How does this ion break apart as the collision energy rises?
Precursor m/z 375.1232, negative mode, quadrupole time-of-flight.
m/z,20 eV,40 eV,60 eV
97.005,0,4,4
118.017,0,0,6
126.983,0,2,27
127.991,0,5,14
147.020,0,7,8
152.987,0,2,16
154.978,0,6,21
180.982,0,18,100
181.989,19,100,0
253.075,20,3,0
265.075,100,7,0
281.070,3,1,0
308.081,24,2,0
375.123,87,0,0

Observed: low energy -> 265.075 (C13H14ClN2O2-) base peak; high energy -> 180.982 (C7H2ClN2O2-) base peak.
- Ion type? [M-H]-
- Assigned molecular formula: C18H21ClN4O3
- Which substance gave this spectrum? 5-chloro-6-(cyclohexyloxy)-N-[(3-cyclopropyl-1,2,4-oxadiazol-5-yl)methyl]pyridine-3-carboxamide
- Structure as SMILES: O=C(NCc1nc(C2CC2)no1)c1cnc(OC2CCCCC2)c(Cl)c1
